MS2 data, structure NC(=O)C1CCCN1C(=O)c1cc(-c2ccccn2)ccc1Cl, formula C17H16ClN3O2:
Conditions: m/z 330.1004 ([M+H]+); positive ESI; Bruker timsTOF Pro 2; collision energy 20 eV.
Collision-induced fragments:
216.022 100.0 "C12H7ClNO+"; 285.079 59.6 "C16H14ClN2O+"; 313.074 6.1 "C17H14ClN2O2+"; 330.100 2.2 "C17H17ClN3O2+"
CCS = 170.2
